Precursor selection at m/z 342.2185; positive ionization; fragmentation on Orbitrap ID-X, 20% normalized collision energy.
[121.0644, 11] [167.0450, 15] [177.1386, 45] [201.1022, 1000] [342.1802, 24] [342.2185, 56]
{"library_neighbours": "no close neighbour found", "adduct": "[M+H]+", "formula": "C20H27N3O2", "fragments": "201.1022 C12H13N2O+", "groups": "amide; methoxy; benzene ring; imidazole", "smiles": "COc1ccc(C(NC(=O)C2CCCCCC2)c2nccn2C)cc1"}
